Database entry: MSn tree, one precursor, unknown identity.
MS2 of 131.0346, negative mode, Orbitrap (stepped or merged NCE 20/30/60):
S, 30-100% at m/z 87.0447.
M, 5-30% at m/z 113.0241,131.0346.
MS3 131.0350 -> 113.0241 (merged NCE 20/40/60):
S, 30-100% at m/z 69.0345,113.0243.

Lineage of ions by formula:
C5H7O4- -(H2O)-> C5H5O3-
Adduct	[M-H]-
Formula	C5H8O4
Class	Lipids and lipid-like molecules > Fatty Acyls > Fatty acids and conjugates
Np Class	Fatty acids; Fatty Acids and Conjugates
Name	2-Methylsuccinic acid
Smiles	CC(CC(=O)O)C(=O)O
Reported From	Aloe africana
